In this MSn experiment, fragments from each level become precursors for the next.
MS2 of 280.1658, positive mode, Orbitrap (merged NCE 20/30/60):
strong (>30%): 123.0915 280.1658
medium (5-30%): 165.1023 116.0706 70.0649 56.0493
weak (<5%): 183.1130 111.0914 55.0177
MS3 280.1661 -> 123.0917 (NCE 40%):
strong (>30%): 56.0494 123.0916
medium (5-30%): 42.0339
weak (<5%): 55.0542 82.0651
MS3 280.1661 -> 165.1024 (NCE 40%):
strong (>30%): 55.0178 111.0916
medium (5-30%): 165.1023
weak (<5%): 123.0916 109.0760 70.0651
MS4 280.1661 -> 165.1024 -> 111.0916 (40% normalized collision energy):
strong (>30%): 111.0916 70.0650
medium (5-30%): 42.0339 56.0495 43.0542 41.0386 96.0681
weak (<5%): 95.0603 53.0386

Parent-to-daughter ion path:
C14H22N3O3+ -(C7H11NO3)-> C7H11N2+
C14H22N3O3+ -(C5H9NO2)-> C9H13N2O+ -(C3H2O)-> C6H11N2+
PRECURSOR_TYPE: [M+H]+. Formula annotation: C14H21N3O3. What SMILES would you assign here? C1(C(=O)O)CCCN1C(=O)CCc1c(C)nn(C)c1C.
